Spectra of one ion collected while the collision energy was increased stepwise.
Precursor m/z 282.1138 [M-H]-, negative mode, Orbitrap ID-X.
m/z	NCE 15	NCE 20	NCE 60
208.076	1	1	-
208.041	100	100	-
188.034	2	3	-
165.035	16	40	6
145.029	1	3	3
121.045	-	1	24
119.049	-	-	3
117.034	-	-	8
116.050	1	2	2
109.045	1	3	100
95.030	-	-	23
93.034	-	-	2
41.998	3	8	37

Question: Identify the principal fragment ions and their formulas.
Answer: 121.045 C8H6F-; 109.045 C7H6F-; 95.030 C6H4F-; 41.998 CNO-
Question: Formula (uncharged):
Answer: C14H18FNO4
Question: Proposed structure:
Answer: CC(C)(C)OC(=O)NC(Cc1ccccc1F)C(=O)O
